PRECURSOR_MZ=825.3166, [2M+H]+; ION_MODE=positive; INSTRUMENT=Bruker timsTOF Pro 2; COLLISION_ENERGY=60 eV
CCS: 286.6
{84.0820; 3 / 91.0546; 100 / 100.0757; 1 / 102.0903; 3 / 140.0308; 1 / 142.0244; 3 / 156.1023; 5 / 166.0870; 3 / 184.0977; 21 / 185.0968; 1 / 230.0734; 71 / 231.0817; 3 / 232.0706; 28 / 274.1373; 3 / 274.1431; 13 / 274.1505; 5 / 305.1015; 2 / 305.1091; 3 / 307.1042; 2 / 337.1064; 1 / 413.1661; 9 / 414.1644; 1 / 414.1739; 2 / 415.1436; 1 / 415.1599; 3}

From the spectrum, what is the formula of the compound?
C23H25ClN2O3
Fragment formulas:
274.1431 C16H20NO3+; 184.0977 C9H14NO3+; 166.0870 C9H12NO2+; 156.1023 C8H14NO2+; 91.0546 C7H7+; 84.0820 C5H10N+
Give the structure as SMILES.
O=C(C1CC(=O)N(c2cccc(Cl)c2)C1)N1CCC(OCc2ccccc2)CC1
